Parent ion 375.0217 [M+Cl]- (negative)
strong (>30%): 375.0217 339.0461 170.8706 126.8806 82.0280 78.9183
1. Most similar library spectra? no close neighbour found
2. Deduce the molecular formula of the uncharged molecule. C13H17BrN4O2
3. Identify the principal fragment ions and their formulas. 339.0461 C13H16BrN4O2-; 82.0280 C2H2N4-; 78.9183 Br-
4. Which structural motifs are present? benzene ring; aryl bromide
5. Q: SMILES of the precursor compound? CCOc1cc(CNc2ncn[nH]2)cc(Br)c1OCC
6. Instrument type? Orbitrap ID-X
7. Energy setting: merged NCE 15/20/60
